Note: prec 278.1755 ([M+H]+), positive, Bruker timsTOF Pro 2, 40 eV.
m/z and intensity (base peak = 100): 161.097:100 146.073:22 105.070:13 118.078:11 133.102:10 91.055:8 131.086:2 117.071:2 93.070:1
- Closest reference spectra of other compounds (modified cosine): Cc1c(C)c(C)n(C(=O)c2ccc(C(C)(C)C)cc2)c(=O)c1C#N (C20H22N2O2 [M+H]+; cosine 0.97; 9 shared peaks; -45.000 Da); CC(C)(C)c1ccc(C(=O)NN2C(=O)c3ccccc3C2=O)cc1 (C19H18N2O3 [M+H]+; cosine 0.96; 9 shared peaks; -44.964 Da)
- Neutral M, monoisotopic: 277.1678
- Which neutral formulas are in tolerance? C16H23NO3 (+1.6 ppm), C13H24FNO4 (-2.6 ppm), C11H24ClN5O (+4.6 ppm), C14H20FN5 (-7.4 ppm); 8 CHNOPSFCl formulas within 10 ppm
- Predicted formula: C16H23NO3
- From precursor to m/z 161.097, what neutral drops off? C5H11NO2
- Count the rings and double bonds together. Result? 6
- Write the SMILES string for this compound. CC(C)C(NC(=O)c1ccc(C(C)(C)C)cc1)C(=O)O
